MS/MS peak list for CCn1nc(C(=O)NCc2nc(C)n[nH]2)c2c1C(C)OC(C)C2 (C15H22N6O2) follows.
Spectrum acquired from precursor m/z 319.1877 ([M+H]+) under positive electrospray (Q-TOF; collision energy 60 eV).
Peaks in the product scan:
strong (>30%): 135.0562 [C7H7N2O+], 163.0873 [C9H11N2O+]
medium (5-30%): 77.0400, 80.0510, 207.1136 [C11H15N2O2+]
weak (<5%): 67.0191
Ion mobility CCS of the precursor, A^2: 183.7
